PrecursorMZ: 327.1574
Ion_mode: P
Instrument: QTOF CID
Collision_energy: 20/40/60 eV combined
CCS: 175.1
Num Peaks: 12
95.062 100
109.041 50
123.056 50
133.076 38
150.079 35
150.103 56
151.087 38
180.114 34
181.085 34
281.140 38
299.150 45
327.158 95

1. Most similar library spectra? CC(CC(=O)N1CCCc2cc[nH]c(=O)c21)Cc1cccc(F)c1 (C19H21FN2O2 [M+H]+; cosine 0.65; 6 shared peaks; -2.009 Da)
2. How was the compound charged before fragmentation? [M+H]+
3. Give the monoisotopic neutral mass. 326.1491
4. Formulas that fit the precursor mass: C10H24Cl2N8 (+0.1 ppm), C16H18N6O2 (+3.1 ppm), C12H26N2O6S (-3.2 ppm), C20H22O4 (-5.2 ppm); 47 CHNOPSFCl formulas within 10 ppm
5. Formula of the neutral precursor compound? C16H18N6O2
6. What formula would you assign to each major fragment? 180.114 C9H14N3O+, 151.087 C8H11N2O+, 150.103 C8H12N3+, 133.076 C8H9N2+, 123.056 C6H7N2O+, 109.041 C5H5N2O+, 95.062 C5H7N2+
7. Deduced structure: Cn1nccc1C1OCCC1NC(=O)Cn1nnc2ccccc21
8. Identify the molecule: 2-(1H-1,2,3-benzotriazol-1-yl)-N-[(2S,3S)-2-(1-methyl-1H-pyrazol-5-yl)oxolan-3-yl]acetamide
